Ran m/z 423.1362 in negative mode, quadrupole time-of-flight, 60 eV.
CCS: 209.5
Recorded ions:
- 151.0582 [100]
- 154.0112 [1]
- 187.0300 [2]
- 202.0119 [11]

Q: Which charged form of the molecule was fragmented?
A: [M-H]-
Q: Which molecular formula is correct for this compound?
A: C21H23F3N2O2S
Q: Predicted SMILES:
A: O=C(Nc1ccc(N2CCOCC2)cc1C(F)(F)F)c1cc2c(s1)CCCCC2
